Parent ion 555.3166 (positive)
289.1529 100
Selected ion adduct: [2M+Na]+
Exact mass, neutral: 266.1630
Predicted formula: C14H22N2O3
Peak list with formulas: 289.1529 C14H22N2NaO3+
Instrument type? Bruker timsTOF Pro 2
CE: 20 eV
CCS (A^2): 245.5
